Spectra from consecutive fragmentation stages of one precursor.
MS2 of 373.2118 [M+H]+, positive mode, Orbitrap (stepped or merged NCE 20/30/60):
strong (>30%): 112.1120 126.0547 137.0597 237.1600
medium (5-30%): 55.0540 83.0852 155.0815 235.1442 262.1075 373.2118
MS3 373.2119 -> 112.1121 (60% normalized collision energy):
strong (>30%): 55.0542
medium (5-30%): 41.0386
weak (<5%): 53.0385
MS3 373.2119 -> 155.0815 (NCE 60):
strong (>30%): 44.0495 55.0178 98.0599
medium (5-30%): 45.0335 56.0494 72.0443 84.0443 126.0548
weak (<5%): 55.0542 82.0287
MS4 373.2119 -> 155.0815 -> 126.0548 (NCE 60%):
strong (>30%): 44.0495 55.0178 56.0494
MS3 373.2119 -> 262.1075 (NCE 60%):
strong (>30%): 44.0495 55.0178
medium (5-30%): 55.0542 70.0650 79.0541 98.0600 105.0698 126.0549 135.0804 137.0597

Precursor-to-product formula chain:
C21H29N2O4+ -(C14H15NO4)-> C7H14N+
C21H29N2O4+ -(C14H18O2)-> C7H11N2O2+ -(CH3N)-> C6H8NO2+
C21H29N2O4+ -(C7H13N)-> C14H16NO4+
1. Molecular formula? C21H28N2O4
2. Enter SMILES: COc1ccc2c(c1)OCCN(C(=O)C1CC(=O)N(C3CCCCC3)C1)C2
